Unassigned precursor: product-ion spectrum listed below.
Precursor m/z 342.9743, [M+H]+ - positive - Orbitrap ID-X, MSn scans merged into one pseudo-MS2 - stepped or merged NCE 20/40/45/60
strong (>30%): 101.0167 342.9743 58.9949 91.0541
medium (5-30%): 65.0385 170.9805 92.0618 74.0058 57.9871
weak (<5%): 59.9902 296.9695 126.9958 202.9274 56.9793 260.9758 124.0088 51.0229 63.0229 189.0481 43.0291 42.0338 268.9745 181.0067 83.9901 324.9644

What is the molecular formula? C12H11BrN2O3S. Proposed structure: O=C(Nc1nccs1)C1C2CC3C(OC(=O)C31)C2Br.
